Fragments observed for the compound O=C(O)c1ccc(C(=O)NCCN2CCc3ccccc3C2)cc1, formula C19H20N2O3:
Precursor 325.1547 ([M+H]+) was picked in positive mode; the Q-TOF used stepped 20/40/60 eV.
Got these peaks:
mz	relative abundance	annotation
65.040	3	C5H5+
93.034	2	C6H5O+
121.029	21	C7H5O2+
134.097	12	C9H12N+
149.024	78	C8H5O3+
160.113	3	C11H14N+
192.066	100	C10H10NO3+
325.156	45	C19H21N2O3+
CCS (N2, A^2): 183.6
